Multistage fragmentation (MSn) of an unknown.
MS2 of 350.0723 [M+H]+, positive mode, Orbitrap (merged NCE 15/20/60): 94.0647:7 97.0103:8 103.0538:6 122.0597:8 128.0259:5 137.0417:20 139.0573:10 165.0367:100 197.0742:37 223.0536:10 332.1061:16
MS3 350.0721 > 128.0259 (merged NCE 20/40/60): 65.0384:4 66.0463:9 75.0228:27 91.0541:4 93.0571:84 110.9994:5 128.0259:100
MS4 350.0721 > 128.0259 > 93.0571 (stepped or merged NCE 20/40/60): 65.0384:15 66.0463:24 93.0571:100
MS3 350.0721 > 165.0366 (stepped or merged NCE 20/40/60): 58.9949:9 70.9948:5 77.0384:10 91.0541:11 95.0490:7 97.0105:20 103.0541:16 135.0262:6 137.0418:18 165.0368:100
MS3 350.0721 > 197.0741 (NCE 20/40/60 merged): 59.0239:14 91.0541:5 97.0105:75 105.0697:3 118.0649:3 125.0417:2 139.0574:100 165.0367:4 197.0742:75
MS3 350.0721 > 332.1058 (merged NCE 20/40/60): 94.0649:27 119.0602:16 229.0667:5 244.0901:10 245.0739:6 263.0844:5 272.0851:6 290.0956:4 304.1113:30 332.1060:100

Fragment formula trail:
C16H17ClN3O2S+ -(C10H10N2O2S)-> C6H7ClN+ -(Cl)-> C6H7N+
C16H17ClN3O2S+ -(C7H8ClN3O)-> C9H9OS+
C16H17ClN3O2S+ -(C7H4ClNO)-> C9H13N2OS+
FORMULA: C16H16ClN3O2S
SMILES: O=C(NNC(=O)c1csc2c1CCCC2)Nc1cccc(Cl)c1
